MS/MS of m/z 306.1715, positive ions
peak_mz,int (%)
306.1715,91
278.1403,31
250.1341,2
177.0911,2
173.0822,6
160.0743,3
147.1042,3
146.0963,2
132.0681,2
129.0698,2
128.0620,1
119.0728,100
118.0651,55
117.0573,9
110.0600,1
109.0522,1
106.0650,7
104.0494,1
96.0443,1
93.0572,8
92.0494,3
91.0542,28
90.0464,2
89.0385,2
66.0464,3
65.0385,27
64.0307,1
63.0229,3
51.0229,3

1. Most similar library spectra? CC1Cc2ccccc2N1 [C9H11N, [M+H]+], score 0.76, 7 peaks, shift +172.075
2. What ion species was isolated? [M+H]+
3. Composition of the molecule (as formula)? C18H19N5
4. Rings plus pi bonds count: 12
5. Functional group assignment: aniline nitrogen; benzene ring; pyridine
6. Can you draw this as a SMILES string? c1cc(NCc2ccc(C3CCC3)nc2)cc(-c2ncn[nH]2)c1
7. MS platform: Orbitrap ID-X, MSn scans merged into one pseudo-MS2
8. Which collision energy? merged NCE 20/40/45/60
